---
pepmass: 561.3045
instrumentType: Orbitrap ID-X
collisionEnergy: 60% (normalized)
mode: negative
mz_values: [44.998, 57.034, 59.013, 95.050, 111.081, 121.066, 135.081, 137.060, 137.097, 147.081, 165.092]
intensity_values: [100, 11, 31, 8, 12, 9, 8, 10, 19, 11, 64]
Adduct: [M+HCOO]-
Neutral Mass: 516.3087
Formula: C30H44O7
